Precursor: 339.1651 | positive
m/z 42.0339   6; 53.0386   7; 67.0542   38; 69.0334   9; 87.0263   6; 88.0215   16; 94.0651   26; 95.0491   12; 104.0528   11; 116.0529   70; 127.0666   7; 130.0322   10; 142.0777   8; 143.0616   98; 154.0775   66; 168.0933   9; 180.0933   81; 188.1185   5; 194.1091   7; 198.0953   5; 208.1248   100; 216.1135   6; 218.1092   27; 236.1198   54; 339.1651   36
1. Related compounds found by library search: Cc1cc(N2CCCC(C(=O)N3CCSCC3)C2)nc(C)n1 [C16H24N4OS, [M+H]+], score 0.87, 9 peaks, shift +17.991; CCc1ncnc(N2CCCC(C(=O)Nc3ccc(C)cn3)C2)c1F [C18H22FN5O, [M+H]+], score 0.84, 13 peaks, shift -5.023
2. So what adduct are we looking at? [M+H]+
3. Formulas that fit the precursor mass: C17H29Cl2FO (-0.4 ppm), C16H23FN4OS (+0.5 ppm), C15H30O4S2 (-2.2 ppm), C11H18N10O3 (+4.4 ppm), C21H20F2N2 (-4.8 ppm); 22 CHNOPSFCl formulas within 5 ppm
4. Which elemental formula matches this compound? C16H23FN4OS
5. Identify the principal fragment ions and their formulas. 236.1198 C12H15FN3O+, 208.1248 C11H15FN3+, 180.0933 C9H11FN3+, 154.0775 C7H9FN3+, 116.0529 C5H10NS+
6. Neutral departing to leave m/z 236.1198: C4H9NS
7. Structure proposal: CCc1ncnc(N2CCCC(C(=O)N3CCSCC3)C2)c1F
8. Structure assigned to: 4-[1-(6-ethyl-5-fluoropyrimidin-4-yl)piperidine-3-carbonyl]thiomorpholine
9. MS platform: Orbitrap ID-X
10. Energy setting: NCE 60
